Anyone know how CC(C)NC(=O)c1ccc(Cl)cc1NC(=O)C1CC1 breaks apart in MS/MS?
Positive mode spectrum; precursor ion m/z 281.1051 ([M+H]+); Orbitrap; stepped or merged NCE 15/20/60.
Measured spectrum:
- 222.032 999
- 60.081 649
- 69.033 540
- 154.005 150
- 179.985 96
- 41.039 74
- 141.057 33
- 176.026 30
- 126.010 30
- 123.995 28
- 149.015 22
- 204.021 21
- 131.073 20
